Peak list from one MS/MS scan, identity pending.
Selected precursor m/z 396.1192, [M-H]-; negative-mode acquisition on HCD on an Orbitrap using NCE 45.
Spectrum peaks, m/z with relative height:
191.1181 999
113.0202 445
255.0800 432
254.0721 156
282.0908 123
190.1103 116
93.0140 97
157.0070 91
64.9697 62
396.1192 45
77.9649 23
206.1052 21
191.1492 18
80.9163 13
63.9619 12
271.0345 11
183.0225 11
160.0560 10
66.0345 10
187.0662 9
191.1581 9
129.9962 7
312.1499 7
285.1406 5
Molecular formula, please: C18H21F2N3O3S. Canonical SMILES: CC(C)CN1CCn2cc(S(=O)(=O)NCc3ccc(F)cc3F)cc2C1=O.
